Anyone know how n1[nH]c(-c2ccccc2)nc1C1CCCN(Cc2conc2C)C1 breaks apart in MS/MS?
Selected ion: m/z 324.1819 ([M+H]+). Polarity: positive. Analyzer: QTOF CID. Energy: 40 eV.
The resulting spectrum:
strong (>30%): 200.1185 227.1295 229.1453
medium (5-30%): 68.0501 96.0449 160.0874 172.0873 198.1031
